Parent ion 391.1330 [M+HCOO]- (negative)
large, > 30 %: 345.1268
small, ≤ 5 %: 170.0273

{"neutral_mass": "346.1351", "candidate_formulas": "C17H24ClFO4 (+0.2 ppm), C16H24F2N2S2 (-0.3 ppm), C18H22N2O3S (-0.9 ppm), C21H18F4 (+1.0 ppm), C12H21F3N2O6 (-1.1 ppm); 39 CHNOPSFCl formulas within 5 ppm", "formula": "C18H22N2O3S", "smiles": "CCC(C(=O)NCCc1ccc(S(N)(=O)=O)cc1)c1ccccc1", "instrument": "Orbitrap ID-X", "collision_energy": "NCE 20%"}
